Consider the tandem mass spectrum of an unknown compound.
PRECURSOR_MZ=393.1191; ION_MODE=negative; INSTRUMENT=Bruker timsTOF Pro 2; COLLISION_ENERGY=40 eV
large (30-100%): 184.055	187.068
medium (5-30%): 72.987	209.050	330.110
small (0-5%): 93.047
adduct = [M-H]-
formula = C18H20F2N4O2S
smiles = C1CCC1(NC(=O)Nc1nnc(C2CCOCC2)s1)c1ccc(F)cc1F
name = 3-[1-(2,4-difluorophenyl)cyclobutyl]-1-[5-(oxan-4-yl)-1,3,4-thiadiazol-2-yl]urea
